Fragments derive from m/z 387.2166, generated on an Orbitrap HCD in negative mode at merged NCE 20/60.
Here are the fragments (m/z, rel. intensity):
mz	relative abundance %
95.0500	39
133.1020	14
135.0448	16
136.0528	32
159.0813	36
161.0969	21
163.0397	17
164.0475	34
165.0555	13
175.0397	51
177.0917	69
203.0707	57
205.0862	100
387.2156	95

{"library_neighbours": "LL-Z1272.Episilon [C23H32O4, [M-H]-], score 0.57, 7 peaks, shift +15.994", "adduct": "[M-H]-", "candidate_formulas": "C18H32F4O4 (+0.5 ppm), C21H34F2O2S (-2.3 ppm), C23H32O5 (-2.8 ppm); 29 CHNOPSFCl formulas within 5 ppm", "formula": "C23H32O5", "precursor_ion": "C23H31O5-", "fragments": "205.0862 C12H13O3-; 203.0707 C12H11O3-; 177.0917 C11H13O2-", "rdbe": "8", "class": "Carbonyl compounds", "smiles": "CC(=CCc1c(O)cc(C)c(C=O)c1O)C(O)CC1(C)C(C)CCC(=O)C1C"}
